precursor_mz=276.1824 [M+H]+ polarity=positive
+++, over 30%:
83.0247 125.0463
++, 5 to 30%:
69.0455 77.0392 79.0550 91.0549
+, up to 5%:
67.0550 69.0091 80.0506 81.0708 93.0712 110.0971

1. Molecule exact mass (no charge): 275.1746
2. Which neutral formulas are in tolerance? C14H21N5O (+1.9 ppm), C14H29NS2 (+3.6 ppm), C12H26N3O2P (-4.1 ppm), C9H21F4N5 (+6.6 ppm), C13H25NO5 (+6.7 ppm); 7 CHNOPSFCl formulas within 10 ppm
3. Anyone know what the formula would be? C14H21N5O
4. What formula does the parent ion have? C14H22N5O+
5. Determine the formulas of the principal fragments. 125.0463 C4H5N4O+, 110.0971 C7H12N+, 91.0549 C7H7+, 79.0550 C6H7+, 77.0392 C6H5+
6. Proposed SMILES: N(C(=O)N1CC(C2CC2)CC1C1CC1)c1cnnn1C
7. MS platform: Bruker timsTOF Pro 2
8. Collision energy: 60 eV
9. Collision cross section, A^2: 170.2
